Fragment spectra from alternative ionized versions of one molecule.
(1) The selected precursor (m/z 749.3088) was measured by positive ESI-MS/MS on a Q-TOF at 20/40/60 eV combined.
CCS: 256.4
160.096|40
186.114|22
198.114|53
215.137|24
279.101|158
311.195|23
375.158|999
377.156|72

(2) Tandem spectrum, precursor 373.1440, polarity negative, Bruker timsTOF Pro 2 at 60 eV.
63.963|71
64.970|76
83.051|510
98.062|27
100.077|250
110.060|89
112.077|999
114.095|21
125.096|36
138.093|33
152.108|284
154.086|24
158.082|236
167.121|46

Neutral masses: 374.1508 from 749.3088 as [2M+H]+, 374.1513 from 373.1440 as [M-H]-.
formula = C16H26N2O6S
fragments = from the [2M+H]+ precursor, 375.158 C16H27N2O6S+, 279.101 C10H19N2O5S+, 160.096 C7H14NO3+
smiles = O=C(O)C(O)C1CCCN(S(=O)(=O)C2CN(C(=O)C3CCCC3)C2)C1
